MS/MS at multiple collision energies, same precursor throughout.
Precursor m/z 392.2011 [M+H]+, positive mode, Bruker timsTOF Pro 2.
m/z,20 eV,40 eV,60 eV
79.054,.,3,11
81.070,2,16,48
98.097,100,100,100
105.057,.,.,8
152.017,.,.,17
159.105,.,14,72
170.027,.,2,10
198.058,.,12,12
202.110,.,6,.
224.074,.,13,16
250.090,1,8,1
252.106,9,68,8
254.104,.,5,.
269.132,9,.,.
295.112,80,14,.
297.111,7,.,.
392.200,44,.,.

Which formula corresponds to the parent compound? C20H29N3O3S. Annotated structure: CCS(=O)(=O)c1ccc(N2CCC(NC(=O)NC34CCCC3C4)CC2)cc1. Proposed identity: 3-{bicyclo[3.1.0]hexan-1-yl}-1-{1-[4-(ethanesulfonyl)phenyl]piperidin-4-yl}urea.
